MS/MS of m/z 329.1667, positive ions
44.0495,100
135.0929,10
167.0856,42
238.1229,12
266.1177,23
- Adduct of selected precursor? [M+H]+
- Chemical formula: C19H21FN2O2
- Fragmentation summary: 266.1177 C17H16NO2+; 167.0856 C13H11+; 44.0495 C2H6N+
- Structure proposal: CC(NC(=O)C(c1ccccc1)c1ccccc1)C(=O)NCCF
- Instrument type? Orbitrap ID-X
- Which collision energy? NCE 20%
